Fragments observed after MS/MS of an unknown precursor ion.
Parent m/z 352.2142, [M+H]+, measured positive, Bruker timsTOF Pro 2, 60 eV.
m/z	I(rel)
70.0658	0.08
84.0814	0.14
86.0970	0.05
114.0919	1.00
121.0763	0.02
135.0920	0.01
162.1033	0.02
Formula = C20H25N5O
Smiles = Cc1cc(NCCN2CCOCC2)n2nc(-c3ccccc3)c(C)c2n1
